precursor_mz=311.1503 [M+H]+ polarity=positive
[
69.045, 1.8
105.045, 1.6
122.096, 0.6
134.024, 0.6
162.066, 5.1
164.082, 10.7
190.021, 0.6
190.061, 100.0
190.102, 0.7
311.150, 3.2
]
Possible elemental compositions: C17H18N4O2 (+0.2 ppm), C9H19F5N4O2 (+0.7 ppm), C9H20ClFN8O (-0.8 ppm), C12H21F3N4S (-2.8 ppm); 16 CHNOPSFCl formulas within 5 ppm
Deduce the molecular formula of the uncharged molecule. C17H18N4O2
Translate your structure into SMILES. CCc1ccccc1NC(=O)c1cccn1Cc1noc(C)n1
Which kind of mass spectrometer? Orbitrap ID-X
Energy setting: 15% (normalized)
